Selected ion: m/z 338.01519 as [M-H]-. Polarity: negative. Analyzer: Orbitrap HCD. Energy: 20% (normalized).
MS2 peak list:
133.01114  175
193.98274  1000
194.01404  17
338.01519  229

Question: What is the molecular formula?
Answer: C17H10ClN3OS
Question: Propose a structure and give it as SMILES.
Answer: N#Cc1ccc(NC(=O)c2sc(Cl)nc2-c2ccccc2)cc1
